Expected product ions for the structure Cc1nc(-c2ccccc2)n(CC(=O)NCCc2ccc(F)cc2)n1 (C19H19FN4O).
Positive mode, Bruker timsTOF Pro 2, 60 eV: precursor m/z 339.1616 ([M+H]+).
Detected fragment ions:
mz = [77.039, 83.030, 91.054, 92.050, 103.055, 104.050, 109.045, 115.055, 119.061, 123.061, 133.045, 135.061, 160.087, 172.087]
ab = [0.20, 0.03, 0.04, 0.07, 0.30, 0.40, 0.21, 0.07, 0.16, 0.22, 0.03, 0.04, 1.00, 0.09]
